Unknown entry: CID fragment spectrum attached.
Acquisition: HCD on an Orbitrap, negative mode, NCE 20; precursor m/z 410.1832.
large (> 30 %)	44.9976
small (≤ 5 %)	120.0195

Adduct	[M+HCOO]-
Formula	C20H23N5O2
Smiles	N#Cc1nccnc1OC1CCCN(C(=O)NCCCc2ccccc2)C1
